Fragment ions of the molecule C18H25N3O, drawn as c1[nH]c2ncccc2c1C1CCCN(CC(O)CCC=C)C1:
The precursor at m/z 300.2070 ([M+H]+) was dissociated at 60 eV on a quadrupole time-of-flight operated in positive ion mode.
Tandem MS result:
{[131.061, 100] C8H7N2+; [144.069, 24] C9H8N2+; [169.077, 22] C11H9N2+; [104.051, 20]; [157.077, 16] C10H9N2+; [156.069, 12] C10H8N2+; [119.061, 11] C7H7N2+; [143.062, 10] C9H7N2+; [118.055, 6] C7H6N2+; [155.061, 6] C10H7N2+; [77.040, 6] C6H5+; [168.071, 5] C11H8N2+; [130.066, 5] C9H8N+; [79.055, 5] C6H7+; [81.071, 4] C6H9+; [70.066, 4] C4H8N+; [128.050, 3] C9H6N+; [117.058, 3]; [78.035, 3]; [183.093, 3] C12H11N2+}
Collision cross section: 179.2
